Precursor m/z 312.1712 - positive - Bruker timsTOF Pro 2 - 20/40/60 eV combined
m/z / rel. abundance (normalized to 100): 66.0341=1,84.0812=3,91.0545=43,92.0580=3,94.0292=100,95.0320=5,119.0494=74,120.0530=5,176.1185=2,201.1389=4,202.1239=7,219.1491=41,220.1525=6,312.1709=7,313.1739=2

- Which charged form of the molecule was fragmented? [M+H]+
- Theoretical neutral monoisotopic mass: 311.1634
- formula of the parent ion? C18H22N3O2+
- Which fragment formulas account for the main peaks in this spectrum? 219.1491 C13H19N2O+, 202.1239 C13H16NO+, 119.0494 C8H7O+, 94.0292 C5H4NO+, 91.0545 C7H7+
- Any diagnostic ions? 84.0812 = tetrahydropyridinium (piperidine type)
- Neutral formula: C18H21N3O2
- Hydrogen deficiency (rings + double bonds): 10
- Functional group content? amide, benzene ring, piperidine
- Suggested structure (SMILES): c1(C(=O)N2CCC(NC(=O)c3cc[nH]c3)CC2)ccc(C)cc1
